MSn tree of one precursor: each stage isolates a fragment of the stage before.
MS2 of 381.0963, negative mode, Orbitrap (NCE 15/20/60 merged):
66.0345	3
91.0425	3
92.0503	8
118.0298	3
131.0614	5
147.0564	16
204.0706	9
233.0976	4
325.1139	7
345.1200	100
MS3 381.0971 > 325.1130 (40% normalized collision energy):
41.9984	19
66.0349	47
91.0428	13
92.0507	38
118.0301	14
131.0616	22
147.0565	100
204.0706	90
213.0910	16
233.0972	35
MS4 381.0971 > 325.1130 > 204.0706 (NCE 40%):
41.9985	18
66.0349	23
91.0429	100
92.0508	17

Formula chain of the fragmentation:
C14H20ClF2N4O2S- -(ClFH2)-> C14H18FN4O2S- -(C3H9N2OS)-> C11H9FN2O-
Identify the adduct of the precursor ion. [M+Cl]-
Molecular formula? C14H20F2N4O2S
Inferred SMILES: CN=S(=O)(c1ccc(NC(=O)N2CCC(F)(F)C2)cc1)N(C)C
